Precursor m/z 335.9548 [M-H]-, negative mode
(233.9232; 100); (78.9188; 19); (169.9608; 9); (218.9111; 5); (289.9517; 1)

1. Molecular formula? C10H12BrNO5S
2. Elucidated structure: CC(O)(CNS(=O)(=O)c1ccc(Br)cc1)C(=O)O
3. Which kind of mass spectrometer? Bruker timsTOF Pro 2
4. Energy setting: 40 eV
5. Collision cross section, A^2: 161.6
